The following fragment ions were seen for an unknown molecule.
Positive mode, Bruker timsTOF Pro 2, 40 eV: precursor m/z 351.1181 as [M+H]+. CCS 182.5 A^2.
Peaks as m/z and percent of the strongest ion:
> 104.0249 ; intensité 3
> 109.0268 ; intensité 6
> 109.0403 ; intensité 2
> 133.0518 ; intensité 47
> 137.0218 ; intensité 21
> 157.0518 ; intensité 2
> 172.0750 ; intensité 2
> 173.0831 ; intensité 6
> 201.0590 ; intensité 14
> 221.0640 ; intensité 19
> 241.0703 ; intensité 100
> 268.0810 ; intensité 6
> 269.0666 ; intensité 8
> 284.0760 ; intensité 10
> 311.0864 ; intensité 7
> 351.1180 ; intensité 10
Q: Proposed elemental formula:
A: C15H13F3N6O
Q: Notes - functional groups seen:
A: nitrile; pyrrolidine; pyrimidine; trifluoromethyl
Q: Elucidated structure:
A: N#Cc1nccc(N2CCC(c3nc(C4CC4)no3)(C(F)(F)F)C2)n1
